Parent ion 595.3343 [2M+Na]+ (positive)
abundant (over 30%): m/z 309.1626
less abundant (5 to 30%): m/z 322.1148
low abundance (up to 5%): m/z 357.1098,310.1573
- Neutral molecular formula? C14H26N2O2S
- Instrument: Bruker timsTOF Pro 2
- Energy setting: 20 eV
- CCS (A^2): 246.0
